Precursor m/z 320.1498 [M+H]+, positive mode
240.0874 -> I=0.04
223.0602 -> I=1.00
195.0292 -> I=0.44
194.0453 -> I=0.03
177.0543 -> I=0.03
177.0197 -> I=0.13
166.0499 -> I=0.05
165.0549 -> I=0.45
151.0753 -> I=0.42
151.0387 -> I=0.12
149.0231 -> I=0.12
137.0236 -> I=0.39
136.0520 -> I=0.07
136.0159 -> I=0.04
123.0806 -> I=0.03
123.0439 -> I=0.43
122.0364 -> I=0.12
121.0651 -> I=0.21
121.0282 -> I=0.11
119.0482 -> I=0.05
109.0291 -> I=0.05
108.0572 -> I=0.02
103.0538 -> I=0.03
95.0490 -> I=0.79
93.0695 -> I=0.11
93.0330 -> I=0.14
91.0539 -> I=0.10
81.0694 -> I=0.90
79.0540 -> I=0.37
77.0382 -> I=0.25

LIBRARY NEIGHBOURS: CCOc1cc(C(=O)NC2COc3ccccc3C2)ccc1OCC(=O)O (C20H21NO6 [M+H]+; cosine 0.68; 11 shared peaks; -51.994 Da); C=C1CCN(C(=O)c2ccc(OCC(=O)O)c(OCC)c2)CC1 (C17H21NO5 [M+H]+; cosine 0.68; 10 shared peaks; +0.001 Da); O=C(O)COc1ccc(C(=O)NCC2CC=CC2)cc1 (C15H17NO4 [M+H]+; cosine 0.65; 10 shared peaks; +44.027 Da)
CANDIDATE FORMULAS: C8H23F2N7S2 (+0.3 ppm), C18H25NS2 (-1.0 ppm), C17H21NO5 (+1.7 ppm), C16H22N3O2P (-7.6 ppm); 35 CHNOPSFCl formulas within 10 ppm
FORMULA: C17H21NO5
FRAGMENTS: 223.0602 C11H11O5+; 95.0490 C6H7O+; 81.0694 C6H9+
DIAGNOSTIC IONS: 77.0382 = phenyl
SMILES: C1C=CCC(NC(=O)c2ccc(OCC(=O)O)c(OCC)c2)C1
INSTRUMENT: Bruker timsTOF Pro 2
COLLISION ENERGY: 40 eV
CCS: 181.8
